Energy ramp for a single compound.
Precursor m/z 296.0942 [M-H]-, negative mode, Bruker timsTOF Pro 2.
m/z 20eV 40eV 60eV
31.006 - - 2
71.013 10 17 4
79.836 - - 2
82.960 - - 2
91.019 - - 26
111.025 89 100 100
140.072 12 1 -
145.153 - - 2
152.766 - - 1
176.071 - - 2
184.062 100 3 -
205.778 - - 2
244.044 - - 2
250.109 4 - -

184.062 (C8H10NO4-) dominates at low energy and 111.025 (C6H4FO-) at high energy.
Main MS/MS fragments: 184.062 C8H10NO4-, 140.072 C7H10NO2-, 111.025 C6H4FO-, 91.019 C6H3O-, 71.013 C3H3O2-
Based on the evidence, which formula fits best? C14H16FNO5
Which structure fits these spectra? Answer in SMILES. N1(C(=O)CCOc2ccccc2F)CCOCC1C(=O)O
Which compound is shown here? 4-[3-(2-fluorophenoxy)propanoyl]morpholine-3-carboxylic acid
